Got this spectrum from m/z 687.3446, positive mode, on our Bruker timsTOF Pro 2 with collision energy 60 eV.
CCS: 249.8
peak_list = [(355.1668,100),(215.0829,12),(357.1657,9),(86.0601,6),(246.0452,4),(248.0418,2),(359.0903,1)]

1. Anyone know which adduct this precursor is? [2M+Na]+
2. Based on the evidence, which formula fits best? C15H28N2O4S
3. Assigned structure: C1CC(N(C)C(=O)CC2(O)CCCCC2)CCN1S(C)(=O)=O
